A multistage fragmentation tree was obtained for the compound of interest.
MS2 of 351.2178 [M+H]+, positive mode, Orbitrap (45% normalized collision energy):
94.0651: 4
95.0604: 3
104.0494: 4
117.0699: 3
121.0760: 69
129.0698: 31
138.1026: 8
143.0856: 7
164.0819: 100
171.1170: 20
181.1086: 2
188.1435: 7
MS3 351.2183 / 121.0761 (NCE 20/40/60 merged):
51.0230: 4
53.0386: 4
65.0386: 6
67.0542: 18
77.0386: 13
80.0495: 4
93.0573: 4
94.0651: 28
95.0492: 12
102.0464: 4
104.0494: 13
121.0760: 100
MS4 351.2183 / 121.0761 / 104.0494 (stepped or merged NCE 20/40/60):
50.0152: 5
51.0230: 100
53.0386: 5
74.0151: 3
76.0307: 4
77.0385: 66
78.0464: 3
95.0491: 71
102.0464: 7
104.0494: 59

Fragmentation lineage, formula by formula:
C21H27N4O+, minus C14H18N2O gives C7H9N2+, minus H3N gives C7H6N+
1. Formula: C21H26N4O
2. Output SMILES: O=C(NC1CCc2nc[nH]c2C1)NC1C2CCC1Cc1ccccc1C2
